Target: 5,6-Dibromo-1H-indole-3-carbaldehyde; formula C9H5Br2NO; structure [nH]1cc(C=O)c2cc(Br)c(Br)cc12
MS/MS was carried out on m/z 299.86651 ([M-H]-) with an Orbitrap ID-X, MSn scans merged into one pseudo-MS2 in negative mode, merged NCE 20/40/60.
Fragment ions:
strong (>30%): 78.91845 299.86629
medium (5-30%): 142.02970 219.94023
weak (<5%): 118.02992
